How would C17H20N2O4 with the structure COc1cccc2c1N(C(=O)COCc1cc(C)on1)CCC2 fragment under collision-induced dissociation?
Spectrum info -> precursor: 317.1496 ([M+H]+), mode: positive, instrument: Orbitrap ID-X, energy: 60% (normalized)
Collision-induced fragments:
m/z,abundance,label
114.0548,100,C5H8NO2+
43.0178,28,C2H3O+
161.0836,13,C10H11NO+
176.1072,9,C11H14NO+
148.0757,6,C9H10NO+
126.0549,6,C6H8NO2+
160.0758,6,C10H10NO+
96.0443,5,C5H6NO+
41.0385,5,C3H5+
189.0786,5,C11H11NO2+
147.0679,3,C9H9NO+
